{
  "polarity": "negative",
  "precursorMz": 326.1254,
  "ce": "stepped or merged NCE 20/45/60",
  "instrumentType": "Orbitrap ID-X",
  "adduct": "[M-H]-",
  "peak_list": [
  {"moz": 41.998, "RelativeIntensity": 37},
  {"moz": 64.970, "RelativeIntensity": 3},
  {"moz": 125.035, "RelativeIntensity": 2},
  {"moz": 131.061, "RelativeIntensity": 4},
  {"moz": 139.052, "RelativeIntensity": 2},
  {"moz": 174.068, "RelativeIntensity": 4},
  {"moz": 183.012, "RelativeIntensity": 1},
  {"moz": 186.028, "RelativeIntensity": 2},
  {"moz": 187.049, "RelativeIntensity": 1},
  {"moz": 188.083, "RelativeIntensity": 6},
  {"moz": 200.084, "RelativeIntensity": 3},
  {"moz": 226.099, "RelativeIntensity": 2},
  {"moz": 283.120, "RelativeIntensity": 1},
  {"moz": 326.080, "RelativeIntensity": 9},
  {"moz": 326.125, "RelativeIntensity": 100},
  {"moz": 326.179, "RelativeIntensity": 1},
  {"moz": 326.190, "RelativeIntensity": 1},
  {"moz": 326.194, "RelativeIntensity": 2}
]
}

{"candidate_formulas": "C8H18F5N5O3 (-0.9 ppm), C12H21F3N3O2P (+1.0 ppm), C16H17N5O3 (-1.4 ppm), C13H18FN5O4 (-4.9 ppm); 22 CHNOPSFCl formulas within 5 ppm", "formula": "C16H17N5O3", "precursor_ion": "C16H16N5O3-", "smiles": "CN1C(=O)NC2(CCN(C(=O)c3ccc4c(c3)ncn4C)C2)C1=O"}
